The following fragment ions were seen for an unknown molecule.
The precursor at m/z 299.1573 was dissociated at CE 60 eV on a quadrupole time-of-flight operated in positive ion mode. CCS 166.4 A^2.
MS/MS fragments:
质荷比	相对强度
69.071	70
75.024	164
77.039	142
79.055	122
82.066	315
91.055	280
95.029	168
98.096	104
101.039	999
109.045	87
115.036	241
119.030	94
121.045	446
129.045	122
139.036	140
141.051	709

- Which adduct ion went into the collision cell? [M+H]+
- Anyone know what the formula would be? C15H20F2N2O2
- SMILES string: CC1(O)CCN(C(=O)NCCc2ccc(F)c(F)c2)CC1
